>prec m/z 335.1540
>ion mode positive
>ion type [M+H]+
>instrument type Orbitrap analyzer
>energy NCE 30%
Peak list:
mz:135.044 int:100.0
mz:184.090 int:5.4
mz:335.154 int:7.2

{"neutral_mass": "334.1463", "formula": "C16H22N4O2S", "smiles": "CCCCn1c(CNC(=O)c2ccc(OC)cc2)nnc1SC"}
